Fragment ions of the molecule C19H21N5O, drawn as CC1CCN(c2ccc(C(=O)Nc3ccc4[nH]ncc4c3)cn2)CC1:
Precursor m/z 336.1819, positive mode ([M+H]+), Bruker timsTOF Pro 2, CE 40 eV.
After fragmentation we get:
{"mz": [336.1828, 203.1184, 266.1043, 334.1669, 133.0401, 292.1199, 121.0403, 237.0777, 306.1358, 175.1239, 254.1041, 176.1308],
 "intensity": [100, 76, 73, 34, 25, 18, 13, 12, 12, 8, 6, 5],
 "ion": ["C19H22N5O+", "C12H15N2O+", "C14H12N5O+", "", "C7H5N2O+", "C16H14N5O+", "C6H5N2O+", "C13H9N4O+", "C17H16N5O+", "C11H15N2+", "C13H12N5O+", "C11H16N2+"]}
